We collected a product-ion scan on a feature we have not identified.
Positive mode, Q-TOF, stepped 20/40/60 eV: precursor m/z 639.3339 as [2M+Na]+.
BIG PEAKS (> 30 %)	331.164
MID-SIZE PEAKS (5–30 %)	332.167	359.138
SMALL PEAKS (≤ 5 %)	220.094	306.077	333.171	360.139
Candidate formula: C16H24N2O4. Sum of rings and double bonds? 6. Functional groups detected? carboxylic acid; amide. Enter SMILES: CC(C)(C)c1cnc(CCC(=O)NC2CCCC2C(=O)O)o1.
